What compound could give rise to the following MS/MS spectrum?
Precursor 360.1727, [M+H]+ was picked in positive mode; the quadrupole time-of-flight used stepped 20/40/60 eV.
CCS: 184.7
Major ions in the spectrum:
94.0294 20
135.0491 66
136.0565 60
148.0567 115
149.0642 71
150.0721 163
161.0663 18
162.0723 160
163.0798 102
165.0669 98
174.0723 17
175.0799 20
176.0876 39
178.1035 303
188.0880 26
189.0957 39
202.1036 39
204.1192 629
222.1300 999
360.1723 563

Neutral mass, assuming [M+H]+: 360.1727 - 1.0073 = 359.1654 Da.
Within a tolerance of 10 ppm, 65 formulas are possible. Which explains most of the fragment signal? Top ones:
C16H23F2N3O4 -0.7 ppm, 97%
C19H22FN3O3 +2.5 ppm, 99%
C19H25N3O2S -3.7 ppm, 97%
C13H23FN7O2P +5.4 ppm, 100%
Peak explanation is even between C19H22FN3O3 and C13H23FN7O2P. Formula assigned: C19H22FN3O3 (+2.5 ppm, RDBE 10).
Reading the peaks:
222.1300 C13H17FNO+, loss of C6H6N2O2
204.1192 C13H15FN+, loss of C6H8N2O3
178.1035 C11H13FN+, loss of C8H10N2O3
163.0798 C10H10FN+, loss of C9H13N2O3
162.0723 C10H9FN+, loss of C9H14N2O3
150.0721 C9H9FN+, loss of C10H14N2O3
149.0642 C9H8FN+, loss of C10H15N2O3
148.0567 C9H7FN+, loss of C10H16N2O3
135.0491 C8H6FN+, loss of C11H17N2O3
Give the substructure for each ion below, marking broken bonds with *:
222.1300 *C(C)c1cc(F)ccc1N1CCC(O)CC1
204.1192 *C1CCN(c2ccc(F)cc2C(*)C)CC1
178.1035 *c1cc(F)ccc1N1CCC(*)CC1
135.0491 *NC(C)c1cc(F)ccc1*
What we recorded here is N-{1-[5-fluoro-2-(4-hydroxypiperidin-1-yl)phenyl]ethyl}-3-hydroxypyridine-2-carboxamide, with formula C19H22FN3O3 and SMILES N1(c2ccc(F)cc2C(C)NC(=O)c2ncccc2O)CCC(O)CC1.
